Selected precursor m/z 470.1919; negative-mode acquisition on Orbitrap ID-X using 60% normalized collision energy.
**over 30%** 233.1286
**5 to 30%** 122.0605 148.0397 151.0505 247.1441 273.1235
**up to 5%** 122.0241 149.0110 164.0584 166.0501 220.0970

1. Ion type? [M+HCOO]-
2. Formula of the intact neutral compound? C23H27N3O5
3. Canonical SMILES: O=C(Cn1c2c(c(=O)n(C3CCCCC3)c1=O)CCC2)Nc1ccc2c(c1)OCCO2
